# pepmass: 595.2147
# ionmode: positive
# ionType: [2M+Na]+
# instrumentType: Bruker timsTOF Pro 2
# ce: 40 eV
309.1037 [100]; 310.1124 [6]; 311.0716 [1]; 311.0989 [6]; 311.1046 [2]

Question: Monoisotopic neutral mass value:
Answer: 286.1140
Question: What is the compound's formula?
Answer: C16H18N2OS
